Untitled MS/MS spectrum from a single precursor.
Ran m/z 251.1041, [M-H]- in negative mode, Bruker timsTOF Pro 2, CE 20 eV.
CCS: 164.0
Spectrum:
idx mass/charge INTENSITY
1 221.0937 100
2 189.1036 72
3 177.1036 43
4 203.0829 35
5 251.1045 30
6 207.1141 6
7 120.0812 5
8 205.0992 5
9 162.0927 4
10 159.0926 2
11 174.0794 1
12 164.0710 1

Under [M-H]-, neutral M equals 251.1041 + 1.0073 = 252.1114 Da.
Candidate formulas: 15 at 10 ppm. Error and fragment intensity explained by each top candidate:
C12H16N2O4 +1.5 ppm, 97%
C10H18F2N2OS +2.3 ppm, 37%
C7H17ClN6O2 +4.9 ppm, 31%
C10H13FN6O -8.4 ppm, 45%
Second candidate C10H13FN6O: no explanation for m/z 207.1141. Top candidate C12H16N2O4: C11H15N2O2-.
Fragment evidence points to C12H16N2O4; deviation +1.5 ppm, 6 rings plus double bonds.
Consistent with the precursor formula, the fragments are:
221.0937 C11H13N2O3-, loss of formaldehyde (CH2O)
207.1141 C11H15N2O2-, loss of carbon dioxide (CO2)
203.0829 C11H11N2O2-, loss of CH4O2
189.1036 C11H13N2O-, loss of CH2O3
177.1036 C10H13N2O-, loss of C2H2O3
With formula C12H16N2O4, the structure that explains the spectrum is CN(C)c1cccc(C(=O)NC(CO)C(=O)O)c1.
